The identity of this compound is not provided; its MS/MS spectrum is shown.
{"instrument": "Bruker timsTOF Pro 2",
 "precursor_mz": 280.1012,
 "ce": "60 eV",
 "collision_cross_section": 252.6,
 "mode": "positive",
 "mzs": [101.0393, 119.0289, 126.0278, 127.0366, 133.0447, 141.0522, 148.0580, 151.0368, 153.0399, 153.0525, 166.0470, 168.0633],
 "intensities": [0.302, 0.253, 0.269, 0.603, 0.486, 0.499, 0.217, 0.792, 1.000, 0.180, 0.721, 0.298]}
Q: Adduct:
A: [M+H]+
Q: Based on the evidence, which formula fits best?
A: C12H11F2N5O
Q: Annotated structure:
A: O=C(Cn1cnnn1)N1CCc2c(F)ccc(F)c2C1
